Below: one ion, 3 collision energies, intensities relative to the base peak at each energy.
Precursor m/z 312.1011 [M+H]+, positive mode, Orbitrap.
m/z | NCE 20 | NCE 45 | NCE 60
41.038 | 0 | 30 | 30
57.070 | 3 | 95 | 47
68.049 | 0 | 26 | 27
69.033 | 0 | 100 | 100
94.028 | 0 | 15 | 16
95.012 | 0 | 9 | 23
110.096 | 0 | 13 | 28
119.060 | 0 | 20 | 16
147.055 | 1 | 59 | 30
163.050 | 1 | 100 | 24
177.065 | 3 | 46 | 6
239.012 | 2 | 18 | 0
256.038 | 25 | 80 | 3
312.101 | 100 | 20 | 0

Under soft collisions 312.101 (C13H18N3O4S+) leads; under hard collisions 69.033 (C4H5O+) leads.
Can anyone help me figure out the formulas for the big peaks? 256.038 C9H10N3O4S+, 239.012 C9H7N2O4S+, 177.065 C9H9N2O2+, 163.050 C8H7N2O2+, 147.055 C8H7N2O+, 119.060 C7H7N2+, 94.028 C5H4NO+, 69.033 C4H5O+. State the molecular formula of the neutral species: C13H17N3O4S. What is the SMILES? O=S(=O)(NCC(C)C)c1ccc(-c2nnc(C3CC3)o2)o1. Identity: 5-(5-CYCLOPROPYL-1,3,4-OXADIAZOL-2-YL)-N-(2-METHYLPROPYL)FURAN-2-SULFONAMIDE.
